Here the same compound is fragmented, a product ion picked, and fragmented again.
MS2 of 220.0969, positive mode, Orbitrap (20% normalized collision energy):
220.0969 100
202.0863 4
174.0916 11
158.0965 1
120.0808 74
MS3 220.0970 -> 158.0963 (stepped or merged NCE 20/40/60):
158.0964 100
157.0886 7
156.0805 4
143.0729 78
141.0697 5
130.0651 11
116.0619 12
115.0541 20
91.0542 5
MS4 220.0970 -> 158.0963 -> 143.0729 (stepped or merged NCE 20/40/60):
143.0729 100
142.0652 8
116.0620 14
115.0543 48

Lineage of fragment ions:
C12H14NO3+ -(CH2O3)-> C11H12N+ -(CH3)-> C10H9N+
1. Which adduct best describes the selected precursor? [M+H]+
2. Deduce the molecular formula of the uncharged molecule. C12H13NO3
3. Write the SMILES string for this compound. Cc1cccc(N2CC(C(=O)O)CC2=O)c1
